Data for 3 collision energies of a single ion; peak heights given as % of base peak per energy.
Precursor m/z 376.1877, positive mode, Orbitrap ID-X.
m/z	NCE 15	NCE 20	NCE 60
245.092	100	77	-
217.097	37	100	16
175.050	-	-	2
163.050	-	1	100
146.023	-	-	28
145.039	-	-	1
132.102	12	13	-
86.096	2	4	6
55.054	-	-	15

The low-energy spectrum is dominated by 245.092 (C13H13N2O3+), the high-energy spectrum by 163.050 (C8H7N2O2+).
Which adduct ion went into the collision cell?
[M+H]+
Top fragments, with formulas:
245.092 C13H13N2O3+, 217.097 C12H13N2O2+, 163.050 C8H7N2O2+, 146.023 C8H4NO2+, 132.102 C6H14NO2+, 55.054 C4H7+
What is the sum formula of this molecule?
C19H25N3O5
Write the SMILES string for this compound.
CC(C)CC(NC(=O)C(C(C)C)n1c(=O)[nH]c2ccccc2c1=O)C(=O)O
Name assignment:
EiM07-17670
